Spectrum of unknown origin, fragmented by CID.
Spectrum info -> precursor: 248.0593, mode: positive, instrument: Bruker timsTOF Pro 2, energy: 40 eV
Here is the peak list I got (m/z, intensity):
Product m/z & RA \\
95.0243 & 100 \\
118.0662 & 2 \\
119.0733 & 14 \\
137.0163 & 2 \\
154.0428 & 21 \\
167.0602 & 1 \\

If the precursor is [M+H-CH3OH]+, then M = 248.0593 + 31.0189 = 279.0782 Da.
Formula: C13H14ClN3O2, +2.8 ppm, RDBE 8 (one of 31 candidates at 10 ppm).
Fragment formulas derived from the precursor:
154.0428 C8H9ClN+, loss of C4H2N2O
119.0733 C8H9N+, loss of C4H2ClN2O
95.0243 C4H3N2O+, loss of C8H8ClN
Final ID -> COC(CNC(=O)c1cnc[nH]1)c1cccc(Cl)c1 | C13H14ClN3O2
Isomers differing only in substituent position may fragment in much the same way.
